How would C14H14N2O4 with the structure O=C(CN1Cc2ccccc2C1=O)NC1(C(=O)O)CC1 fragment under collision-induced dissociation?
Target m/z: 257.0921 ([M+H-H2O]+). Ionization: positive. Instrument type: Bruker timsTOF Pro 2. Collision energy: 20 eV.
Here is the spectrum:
146.061 999 C9H8NO+
174.055 140 C10H8NO2+
229.098 606 C13H13N2O2+
257.092 112 C14H13N2O3+
CCS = 155.4
